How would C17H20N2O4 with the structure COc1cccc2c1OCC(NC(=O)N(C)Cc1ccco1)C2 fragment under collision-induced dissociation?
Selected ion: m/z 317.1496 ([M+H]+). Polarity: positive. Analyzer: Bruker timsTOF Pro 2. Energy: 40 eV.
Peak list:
strong (>30%): 81.035 [C5H5O+]
medium (5-30%): 163.076 [C10H11O2+] 131.050 [C9H7O+] 103.055 [C8H7+]
weak (<5%): 162.069 [C10H10O2+] 137.061 [C8H9O2+] 135.081 [C9H11O+] 105.071 [C8H9+]
